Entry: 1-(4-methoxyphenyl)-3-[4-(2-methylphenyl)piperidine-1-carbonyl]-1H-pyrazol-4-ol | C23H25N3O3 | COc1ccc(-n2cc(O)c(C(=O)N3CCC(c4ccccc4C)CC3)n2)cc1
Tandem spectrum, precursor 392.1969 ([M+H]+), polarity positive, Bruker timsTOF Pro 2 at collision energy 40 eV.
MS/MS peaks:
w [below 5%]	84.081
m [5-30%]	134.060
s [above 30% of base peak]	176.144	217.062
CCS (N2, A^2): 205.1
